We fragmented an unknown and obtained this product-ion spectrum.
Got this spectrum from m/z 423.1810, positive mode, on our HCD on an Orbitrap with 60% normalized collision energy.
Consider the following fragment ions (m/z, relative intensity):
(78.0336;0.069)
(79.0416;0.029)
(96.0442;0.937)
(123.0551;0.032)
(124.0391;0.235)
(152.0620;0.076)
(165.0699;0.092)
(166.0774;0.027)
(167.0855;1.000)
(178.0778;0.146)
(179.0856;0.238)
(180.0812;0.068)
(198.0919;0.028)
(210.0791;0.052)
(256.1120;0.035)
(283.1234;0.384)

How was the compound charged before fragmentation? [M+H]+. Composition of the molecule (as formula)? C26H22N4O2. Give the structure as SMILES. c1cccnc1C(=O)NC(c1ccccc1)C(NC(=O)c1ccccn1)c1ccccc1. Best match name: N,N'-((1S,2S)-1,2-Diphenylethane-1,2-diyl)dipicolinamide.
